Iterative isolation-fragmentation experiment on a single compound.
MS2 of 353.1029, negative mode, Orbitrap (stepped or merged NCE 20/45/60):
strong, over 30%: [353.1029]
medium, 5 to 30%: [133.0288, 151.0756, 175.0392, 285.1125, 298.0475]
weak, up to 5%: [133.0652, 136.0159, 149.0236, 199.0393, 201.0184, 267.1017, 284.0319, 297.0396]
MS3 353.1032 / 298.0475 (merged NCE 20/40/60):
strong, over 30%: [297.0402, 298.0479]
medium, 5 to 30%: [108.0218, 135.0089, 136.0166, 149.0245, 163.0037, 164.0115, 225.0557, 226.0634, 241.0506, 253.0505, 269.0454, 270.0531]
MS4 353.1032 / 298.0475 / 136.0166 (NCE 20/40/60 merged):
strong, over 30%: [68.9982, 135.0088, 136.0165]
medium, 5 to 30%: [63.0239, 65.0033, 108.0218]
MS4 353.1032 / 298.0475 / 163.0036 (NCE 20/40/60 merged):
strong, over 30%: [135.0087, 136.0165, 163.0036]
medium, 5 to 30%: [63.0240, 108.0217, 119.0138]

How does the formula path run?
C20H17O6-, minus C4H7 gives C16H10O6-
{"adduct": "[M-H]-", "formula": "C20H18O6", "np_class": "Shikimates and Phenylpropanoids > Isoflavonoids", "smiles": "c1c(O)c(CC=C(C)C)c2occ(-c3ccc(O)cc3O)c(=O)c2c1O", "name": "2,3-Dehydrokievitone"}
